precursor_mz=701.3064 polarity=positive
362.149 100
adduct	[2M+Na]+
formula	C19H21N3O3
instrument	Bruker timsTOF Pro 2
collision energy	60 eV
ccs	260.5
